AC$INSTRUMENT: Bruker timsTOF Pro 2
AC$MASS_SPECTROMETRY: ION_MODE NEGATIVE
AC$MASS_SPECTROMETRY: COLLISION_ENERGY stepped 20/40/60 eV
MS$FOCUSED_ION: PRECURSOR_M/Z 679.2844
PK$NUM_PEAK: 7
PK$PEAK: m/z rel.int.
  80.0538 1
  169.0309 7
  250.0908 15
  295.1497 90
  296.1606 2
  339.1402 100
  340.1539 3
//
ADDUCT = [2M-H]-
FORMULA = C16H24N2O4S
FRAGMENTS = 250.0908 C13H16NO2S-
SMILES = CCc1ccc(S(=O)(=O)N2CC(C(=O)O)CC(N(C)C)C2)cc1
